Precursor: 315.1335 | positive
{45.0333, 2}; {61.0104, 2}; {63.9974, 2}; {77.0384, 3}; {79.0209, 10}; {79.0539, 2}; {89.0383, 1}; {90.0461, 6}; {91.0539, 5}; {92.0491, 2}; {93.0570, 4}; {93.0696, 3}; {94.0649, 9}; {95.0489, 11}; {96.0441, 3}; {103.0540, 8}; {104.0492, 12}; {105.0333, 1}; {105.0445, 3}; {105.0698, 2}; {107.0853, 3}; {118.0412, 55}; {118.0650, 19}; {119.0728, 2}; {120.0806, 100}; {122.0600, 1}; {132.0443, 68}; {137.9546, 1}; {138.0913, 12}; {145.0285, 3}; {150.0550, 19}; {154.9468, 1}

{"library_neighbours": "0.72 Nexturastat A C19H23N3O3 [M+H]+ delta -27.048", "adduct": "[M+H]+", "candidate_formulas": "C13H22F3O3P (+1.1 ppm), C17H18N2O4 (-1.4 ppm), C8H20FN6O4P (-1.7 ppm), C11H19N6O3P (+1.9 ppm), C10H18N8O2S (-3.6 ppm); 23 CHNOPSFCl formulas within 5 ppm", "formula": "C17H18N2O4", "fragments": "132.0443 C8H6NO+; 120.0806 C8H10N+; 118.0412 C8H6O+", "diagnostic_ions": "91.0539 = benzyl/tropylium", "smiles": "c1(CC(=O)N(CCO)c2ccccc2)ccc(C(=O)NO)cc1", "name": "HPOB", "instrument": "Orbitrap ID-X", "collision_energy": "NCE 60%"}
